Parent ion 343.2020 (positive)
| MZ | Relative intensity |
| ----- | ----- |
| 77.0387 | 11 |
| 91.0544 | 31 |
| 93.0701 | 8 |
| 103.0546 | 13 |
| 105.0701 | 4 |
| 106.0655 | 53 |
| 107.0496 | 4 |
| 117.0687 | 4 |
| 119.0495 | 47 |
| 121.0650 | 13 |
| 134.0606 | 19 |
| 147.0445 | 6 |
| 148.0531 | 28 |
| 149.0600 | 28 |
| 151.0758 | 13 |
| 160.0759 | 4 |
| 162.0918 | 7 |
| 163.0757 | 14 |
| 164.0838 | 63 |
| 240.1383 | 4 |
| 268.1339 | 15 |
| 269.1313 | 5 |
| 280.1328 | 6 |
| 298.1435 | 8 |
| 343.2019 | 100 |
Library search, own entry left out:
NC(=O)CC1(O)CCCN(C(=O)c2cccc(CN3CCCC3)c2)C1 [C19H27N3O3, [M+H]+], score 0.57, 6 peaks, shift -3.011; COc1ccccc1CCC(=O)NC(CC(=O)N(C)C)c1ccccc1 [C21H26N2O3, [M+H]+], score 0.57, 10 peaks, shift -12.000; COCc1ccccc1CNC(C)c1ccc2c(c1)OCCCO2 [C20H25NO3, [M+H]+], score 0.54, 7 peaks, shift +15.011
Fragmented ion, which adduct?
[M+H]+
Neutral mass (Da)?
342.1943
What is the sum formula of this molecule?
C20H26N2O3
Deduce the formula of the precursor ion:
C20H27N2O3+
Structure, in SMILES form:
COc1ccc(CCNC(=O)c2ccc(CN(C)C)cc2)cc1OC
Instrument:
Bruker timsTOF Pro 2
Energy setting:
stepped 20/40/60 eV
Collision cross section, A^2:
173.3
